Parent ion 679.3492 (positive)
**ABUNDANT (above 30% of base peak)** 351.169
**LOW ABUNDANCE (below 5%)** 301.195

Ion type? [2M+Na]+
Molecular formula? C19H24N2O3
What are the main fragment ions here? 351.169 C19H24N2NaO3+
Which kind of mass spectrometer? Bruker timsTOF Pro 2
Energy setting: 40 eV
CCS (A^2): 253.7
